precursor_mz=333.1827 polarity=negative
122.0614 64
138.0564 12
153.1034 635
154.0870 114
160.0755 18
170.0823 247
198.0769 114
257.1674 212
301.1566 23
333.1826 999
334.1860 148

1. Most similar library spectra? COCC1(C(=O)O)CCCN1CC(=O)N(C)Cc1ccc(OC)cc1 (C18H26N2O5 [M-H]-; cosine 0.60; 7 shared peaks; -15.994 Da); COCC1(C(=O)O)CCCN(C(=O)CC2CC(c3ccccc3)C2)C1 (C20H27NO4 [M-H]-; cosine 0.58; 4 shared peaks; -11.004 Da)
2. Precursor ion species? [M-H]-
3. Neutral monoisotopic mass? 334.1893
4. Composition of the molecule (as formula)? C18H26N2O4
5. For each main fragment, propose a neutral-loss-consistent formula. 257.1674 C16H21N2O-, 198.0769 C9H12NO4-, 170.0823 C8H12NO3-, 154.0870 C8H12NO2-, 153.1034 C8H13N2O-, 122.0614 C7H8NO-
6. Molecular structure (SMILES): c1(C)ccccc1CN(C)C(=O)CN1CCCC1(COC)C(=O)O
7. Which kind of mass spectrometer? Bruker timsTOF Pro 2
8. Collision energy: stepped 20/40/60 eV
9. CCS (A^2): 179.8
